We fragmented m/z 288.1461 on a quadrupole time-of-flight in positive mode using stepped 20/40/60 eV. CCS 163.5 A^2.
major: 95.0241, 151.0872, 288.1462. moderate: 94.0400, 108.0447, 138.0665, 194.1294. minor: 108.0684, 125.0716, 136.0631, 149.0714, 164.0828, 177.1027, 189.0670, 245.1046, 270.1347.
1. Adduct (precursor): [M+H]+
2. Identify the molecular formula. C14H17N5O2
3. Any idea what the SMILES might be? COc1ccnc(N2CCN(C(=O)c3cc[nH]n3)CC2)c1
